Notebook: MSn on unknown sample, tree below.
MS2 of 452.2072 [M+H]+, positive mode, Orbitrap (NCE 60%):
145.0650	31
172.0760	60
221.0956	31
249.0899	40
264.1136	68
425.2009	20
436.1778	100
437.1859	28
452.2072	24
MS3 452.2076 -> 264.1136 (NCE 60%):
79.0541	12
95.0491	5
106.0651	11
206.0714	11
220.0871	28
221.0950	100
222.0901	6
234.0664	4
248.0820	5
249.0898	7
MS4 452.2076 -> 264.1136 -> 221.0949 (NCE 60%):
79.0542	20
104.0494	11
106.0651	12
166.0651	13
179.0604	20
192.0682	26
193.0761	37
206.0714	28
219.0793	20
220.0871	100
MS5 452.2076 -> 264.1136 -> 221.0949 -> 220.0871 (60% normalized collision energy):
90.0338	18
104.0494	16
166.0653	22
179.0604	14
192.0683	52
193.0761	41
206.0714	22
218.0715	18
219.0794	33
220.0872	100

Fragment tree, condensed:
C27H26N5O2+ -(C11H12N2O)-> C16H14N3O+
From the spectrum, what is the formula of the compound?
C27H25N5O2
Which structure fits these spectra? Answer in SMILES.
COc1ccc2c(Nc3cc(NC(=O)c4cccc(C(C)(C)C#N)c4)ccc3C)ncnc2c1
